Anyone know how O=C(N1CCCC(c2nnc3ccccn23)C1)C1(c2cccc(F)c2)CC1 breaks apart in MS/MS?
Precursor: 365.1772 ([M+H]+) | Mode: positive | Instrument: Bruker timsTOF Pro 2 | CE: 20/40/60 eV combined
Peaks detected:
365.178 100 C21H22FN4O+
135.061 70 C9H8F+
115.055 24
133.046 13 C9H6F+
109.045 9 C7H6F+
203.130 3
174.103 3
163.056 3 C10H8FO+
